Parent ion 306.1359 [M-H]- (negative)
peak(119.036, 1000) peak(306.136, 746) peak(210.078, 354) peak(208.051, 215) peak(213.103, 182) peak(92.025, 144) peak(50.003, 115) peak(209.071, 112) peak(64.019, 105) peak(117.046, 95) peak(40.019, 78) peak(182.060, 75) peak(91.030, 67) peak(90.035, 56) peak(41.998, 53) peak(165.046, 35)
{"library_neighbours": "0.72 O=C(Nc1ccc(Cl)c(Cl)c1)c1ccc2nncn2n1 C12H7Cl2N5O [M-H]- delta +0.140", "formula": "C17H17N5O", "fragments": "210.078 C11H8N5-; 209.071 C11H7N5-; 119.036 C5H3N4-; 64.019 C4H2N-; 50.003 C3N-", "groups": "amide, benzene ring", "smiles": "O=C(Nc1cccc(-c2ccc3nncn3n2)c1)C1CCCC1", "instrument": "Orbitrap ID-X, MSn scans merged into one pseudo-MS2", "collision_energy": "stepped or merged NCE 20/40/60"}
